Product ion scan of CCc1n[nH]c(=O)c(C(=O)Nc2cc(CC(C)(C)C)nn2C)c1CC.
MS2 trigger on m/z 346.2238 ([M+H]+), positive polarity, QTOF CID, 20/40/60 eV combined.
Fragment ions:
346.2255:999 179.0827:98 168.1509:751 112.0873:34 111.0800:84 98.0719:73 96.0565:27
Ion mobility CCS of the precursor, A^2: 191.8
